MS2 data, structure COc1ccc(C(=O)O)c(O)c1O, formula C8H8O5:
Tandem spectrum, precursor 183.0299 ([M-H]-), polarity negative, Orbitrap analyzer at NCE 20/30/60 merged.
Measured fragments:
95.013 3
123.008 15
124.016 100
168.006 58
183.029 98
